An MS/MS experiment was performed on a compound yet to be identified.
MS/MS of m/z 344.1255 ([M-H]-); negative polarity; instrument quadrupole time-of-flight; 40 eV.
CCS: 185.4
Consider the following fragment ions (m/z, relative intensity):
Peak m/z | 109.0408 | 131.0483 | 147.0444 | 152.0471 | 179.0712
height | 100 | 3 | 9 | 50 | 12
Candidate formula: C17H19N3O5. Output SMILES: COc1ccccc1CC(CNC(=O)c1ccc(=O)n(C)n1)C(=O)O.
